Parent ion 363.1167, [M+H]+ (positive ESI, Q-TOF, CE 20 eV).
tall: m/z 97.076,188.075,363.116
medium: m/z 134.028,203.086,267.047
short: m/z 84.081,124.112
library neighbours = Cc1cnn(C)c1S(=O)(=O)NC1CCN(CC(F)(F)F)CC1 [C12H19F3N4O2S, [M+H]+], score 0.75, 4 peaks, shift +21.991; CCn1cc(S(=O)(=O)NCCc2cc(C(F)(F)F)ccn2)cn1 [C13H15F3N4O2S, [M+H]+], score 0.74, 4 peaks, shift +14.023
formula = C13H22N4O4S2
fragments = 267.047 C8H15N2O4S2+; 203.086 C8H15N2O2S+; 188.075 C8H14NO2S+; 134.028 C4H8NO2S+; 97.076 C5H9N2+
smiles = Cc1cnn(C)c1S(=O)(=O)NC1CCCN(S(=O)(=O)C2CC2)C1
